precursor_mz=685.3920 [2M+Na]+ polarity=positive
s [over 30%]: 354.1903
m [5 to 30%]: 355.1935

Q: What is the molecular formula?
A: C17H25N5O2
Q: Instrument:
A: Bruker timsTOF Pro 2
Q: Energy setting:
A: 20 eV
Q: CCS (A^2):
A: 260.6
